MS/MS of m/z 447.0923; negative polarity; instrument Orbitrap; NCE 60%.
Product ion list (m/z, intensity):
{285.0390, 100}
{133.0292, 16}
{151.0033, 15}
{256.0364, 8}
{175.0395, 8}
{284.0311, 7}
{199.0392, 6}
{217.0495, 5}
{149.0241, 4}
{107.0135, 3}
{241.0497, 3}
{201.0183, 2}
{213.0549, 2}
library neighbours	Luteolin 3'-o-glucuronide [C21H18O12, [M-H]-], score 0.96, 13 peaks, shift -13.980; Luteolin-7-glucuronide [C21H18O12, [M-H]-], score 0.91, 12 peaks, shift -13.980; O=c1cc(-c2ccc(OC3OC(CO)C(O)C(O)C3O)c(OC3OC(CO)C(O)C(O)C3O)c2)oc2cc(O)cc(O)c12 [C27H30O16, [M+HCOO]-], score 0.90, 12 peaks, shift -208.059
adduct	[M-H]-
formula	C21H20O11
precursor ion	C21H19O11-
fragments	285.0390 C15H9O6-, 151.0033 C7H3O4-, 133.0292 C8H5O2-
name	luteolin-4'-o-glucoside
smiles	O=c1cc(-c2ccc(OC3OC(CO)C(O)C(O)C3O)c(O)c2)oc2cc(O)cc(O)c12
